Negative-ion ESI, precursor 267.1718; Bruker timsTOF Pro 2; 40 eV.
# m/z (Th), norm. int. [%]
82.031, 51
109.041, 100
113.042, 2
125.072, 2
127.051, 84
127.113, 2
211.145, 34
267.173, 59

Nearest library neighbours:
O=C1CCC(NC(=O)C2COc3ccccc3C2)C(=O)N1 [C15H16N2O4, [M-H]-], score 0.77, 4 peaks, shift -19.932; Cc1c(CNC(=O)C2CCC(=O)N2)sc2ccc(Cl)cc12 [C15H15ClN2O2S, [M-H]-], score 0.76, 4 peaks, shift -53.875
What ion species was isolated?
[M-H]-
Which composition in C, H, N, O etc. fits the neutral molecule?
C14H24N2O3
For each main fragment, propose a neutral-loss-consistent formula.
211.145 C11H19N2O2-, 127.051 C5H7N2O2-, 109.041 C5H5N2O-, 82.031 C4H4NO-
How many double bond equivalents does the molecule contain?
4
Annotated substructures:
amide; lactam
Compound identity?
N-{[(2S,3R)-2-tert-butyloxolan-3-yl]methyl}-5-oxopyrrolidine-2-carboxamide
Any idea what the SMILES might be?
CC(C)(C)C1OCCC1CNC(=O)C1CCC(=O)N1
